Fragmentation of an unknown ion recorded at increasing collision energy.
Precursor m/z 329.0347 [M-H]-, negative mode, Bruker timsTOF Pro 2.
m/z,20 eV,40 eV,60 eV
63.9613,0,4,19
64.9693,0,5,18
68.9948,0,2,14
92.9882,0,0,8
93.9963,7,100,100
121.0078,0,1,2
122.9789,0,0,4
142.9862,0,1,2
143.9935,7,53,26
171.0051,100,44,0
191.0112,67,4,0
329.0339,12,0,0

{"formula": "C11H14ClF3N2O2S", "smiles": "CN(CCc1ccc(Cl)cc1)S(=O)(=O)NCC(F)(F)F", "name": "{[2-(4-chlorophenyl)ethyl](methyl)sulfamoyl}(2,2,2-trifluoroethyl)amine"}
